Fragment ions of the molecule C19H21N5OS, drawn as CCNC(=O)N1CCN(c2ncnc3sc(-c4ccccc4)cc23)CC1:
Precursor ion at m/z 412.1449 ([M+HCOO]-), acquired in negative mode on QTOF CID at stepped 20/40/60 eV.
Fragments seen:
184.0233 (5), 226.0439 (23) C12H8N3S-, 252.0597 (4) C14H10N3S-, 295.1034 (100) C16H15N4S-, 366.1466 (3)
